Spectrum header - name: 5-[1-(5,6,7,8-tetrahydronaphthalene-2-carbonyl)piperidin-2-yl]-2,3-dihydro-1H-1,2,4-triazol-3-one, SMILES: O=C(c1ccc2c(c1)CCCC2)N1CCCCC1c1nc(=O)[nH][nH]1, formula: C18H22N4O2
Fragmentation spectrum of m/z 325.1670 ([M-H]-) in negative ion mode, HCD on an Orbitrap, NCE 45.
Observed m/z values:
m/z	Relative intensity
41.9981	60
94.0656	9
110.0605	3
138.0666	3
150.0666	100
165.0776	3
167.0930	3
174.0918	41
269.1653	5
325.1674	42
